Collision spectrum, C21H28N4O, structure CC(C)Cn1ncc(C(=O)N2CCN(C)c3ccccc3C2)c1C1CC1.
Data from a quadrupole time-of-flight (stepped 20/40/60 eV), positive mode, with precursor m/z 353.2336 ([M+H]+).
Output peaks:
[80.0499, 12%]
[107.0609, 29%] C6H7N2+
[135.0558, 19%] C7H7N2O+
[163.1239, 17%] C10H15N2+
[191.1188, 100%] C11H15N2O+
[234.1608, 2%] C13H20N3O+
[353.2349, 17%] C21H29N4O+
Collision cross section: 186.5
